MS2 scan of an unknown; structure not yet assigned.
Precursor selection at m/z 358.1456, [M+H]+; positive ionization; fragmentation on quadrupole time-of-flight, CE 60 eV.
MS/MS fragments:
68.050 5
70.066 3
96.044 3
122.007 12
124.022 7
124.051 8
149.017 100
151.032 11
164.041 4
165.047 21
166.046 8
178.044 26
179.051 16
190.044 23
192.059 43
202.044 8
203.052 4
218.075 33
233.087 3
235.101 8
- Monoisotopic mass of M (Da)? 357.1372
- What's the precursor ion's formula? C16H20N7OS+
- Write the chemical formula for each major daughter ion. 218.075 C11H12N3S+, 202.044 C10H8N3S+, 192.059 C9H10N3S+, 190.044 C9H8N3S+, 178.044 C8H8N3S+, 151.032 C7H7N2S+, 149.017 C7H5N2S+, 124.051 C5H6N3O+
- Assigned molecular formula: C16H19N7OS
- Total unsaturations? 11
- Groups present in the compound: amide, piperazine, thiophene, pyrimidine
- Which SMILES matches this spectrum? N1(C(=O)Cc2cnnn2C)CCN(c2ncnc3sc(C)cc23)CC1
- Identify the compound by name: 2-(1-methyl-1H-1,2,3-triazol-5-yl)-1-(4-{6-methylthieno[2,3-d]pyrimidin-4-yl}piperazin-1-yl)ethan-1-one
